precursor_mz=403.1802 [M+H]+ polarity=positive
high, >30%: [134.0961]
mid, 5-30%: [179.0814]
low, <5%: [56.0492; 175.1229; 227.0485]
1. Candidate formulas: C19H34Cl2F2S (+0.7 ppm), C20H26N4O3S (+0.9 ppm), C25H23FN2O2 (-3.6 ppm); 63 CHNOPSFCl formulas within 5 ppm
2. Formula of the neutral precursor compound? C20H26N4O3S
3. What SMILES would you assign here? Cc1ccccc1N1CCN(S(=O)(=O)c2cc3n(c2)CCCN(C)C3=O)CC1
4. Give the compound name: 2-METHYL-8-{[4-(2-METHYLPHENYL)PIPERAZIN-1-YL]SULFONYL}-1H,2H,3H,4H,5H-PYRROLO[1,2-A][1,4]DIAZEPIN-1-ONE
5. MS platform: Orbitrap ID-X
6. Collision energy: 60% (normalized)
